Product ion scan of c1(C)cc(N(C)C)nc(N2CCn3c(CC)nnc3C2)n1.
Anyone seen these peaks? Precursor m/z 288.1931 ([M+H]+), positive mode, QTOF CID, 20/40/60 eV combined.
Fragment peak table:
S (above 30% of base peak): [179.130, 288.194]
M (5-30%): [95.061, 107.061, 109.076, 110.072, 136.087, 165.114, 177.114, 191.130]
W (below 5%): [80.050, 82.065, 96.056, 119.061, 153.114]
